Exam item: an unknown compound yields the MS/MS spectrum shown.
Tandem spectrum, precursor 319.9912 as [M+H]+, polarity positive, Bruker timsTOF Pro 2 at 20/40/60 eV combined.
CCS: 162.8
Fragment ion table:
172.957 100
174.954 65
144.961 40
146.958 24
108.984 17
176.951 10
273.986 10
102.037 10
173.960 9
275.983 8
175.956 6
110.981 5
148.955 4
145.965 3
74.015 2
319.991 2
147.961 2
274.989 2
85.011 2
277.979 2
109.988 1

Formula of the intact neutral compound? C12H11Cl2NO3S. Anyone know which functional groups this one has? carboxylic acid, amide, thioether, benzene ring, aryl chloride. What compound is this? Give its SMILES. C(=O)(O)C1(NC(=O)c2cccc(Cl)c2Cl)CCSC1.
